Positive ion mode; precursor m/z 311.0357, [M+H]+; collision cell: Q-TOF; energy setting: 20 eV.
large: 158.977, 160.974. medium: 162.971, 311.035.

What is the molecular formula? C14H12Cl2N2O2
Putative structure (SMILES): CC(=O)Nc1ccc(=O)n(Cc2ccc(Cl)c(Cl)c2)c1
